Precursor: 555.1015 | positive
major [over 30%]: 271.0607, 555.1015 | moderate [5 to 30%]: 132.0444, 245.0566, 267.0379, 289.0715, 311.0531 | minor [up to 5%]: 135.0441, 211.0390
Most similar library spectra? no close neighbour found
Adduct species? [M+Na]+
Possible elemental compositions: C27H20N2O10 (+0.9 ppm), C21H27ClF5N2O2PS (-3.1 ppm), C22H20ClF2N8O2P (+3.6 ppm), C24H26ClN4O4PS (+4.1 ppm); 330 CHNOPSFCl formulas within 5 ppm
Which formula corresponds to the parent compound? C27H20N2O10
Note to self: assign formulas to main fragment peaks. 311.0531 C15H12NaO6+; 289.0715 C15H13O6+; 271.0607 C15H11O5+; 267.0379 C12H8N2NaO4+; 132.0444 C8H6NO+
Molecule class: Benzene and substituted derivatives / Diphenylethers
Moieties: ester, lactam, imide, aldehyde, phenol, methoxy, benzene ring
Molecular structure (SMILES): COc1ccc(C(=O)OC2C=COC=C3C=C4C(=O)N(C)C(=O)C(=O)N4C32)cc1Oc1cc(C=O)ccc1O
What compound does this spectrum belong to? Dethiosecoemestrin
Best-known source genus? Aspergillus
Instrument: Orbitrap ID-X
Collision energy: NCE 20/45/60 merged
